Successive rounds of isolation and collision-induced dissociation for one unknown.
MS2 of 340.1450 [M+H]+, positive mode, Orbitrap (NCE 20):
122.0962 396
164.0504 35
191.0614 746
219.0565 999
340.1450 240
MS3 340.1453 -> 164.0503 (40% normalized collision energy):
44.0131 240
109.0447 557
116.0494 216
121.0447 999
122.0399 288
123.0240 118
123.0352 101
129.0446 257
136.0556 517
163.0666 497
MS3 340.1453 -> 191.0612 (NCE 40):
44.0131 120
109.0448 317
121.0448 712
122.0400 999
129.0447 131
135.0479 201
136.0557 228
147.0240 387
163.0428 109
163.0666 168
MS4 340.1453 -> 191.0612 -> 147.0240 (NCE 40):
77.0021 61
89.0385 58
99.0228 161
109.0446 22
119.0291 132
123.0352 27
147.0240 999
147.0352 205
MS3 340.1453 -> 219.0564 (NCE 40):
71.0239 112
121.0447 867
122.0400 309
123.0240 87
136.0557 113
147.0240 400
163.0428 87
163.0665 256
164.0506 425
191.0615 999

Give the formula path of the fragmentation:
C19H19FN3O2+ -(C9H11NO)-> C10H8FN2O+ -(CH4N2)-> C9H4FO+
C19H19FN3O2+ -(C8H11N)-> C11H8FN2O2+
Q: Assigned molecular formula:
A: C19H18FN3O2
Q: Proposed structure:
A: c1(C)ccc(C)c(NC(=O)Cn2[nH]c(-c3ccc(F)cc3)cc2=O)c1
Q: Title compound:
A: N-(2,5-DIMETHYLPHENYL)-2-[3-(4-FLUOROPHENYL)-5-OXO-2,5-DIHYDRO-1H-PYRAZOL-1-YL]ACETAMIDE
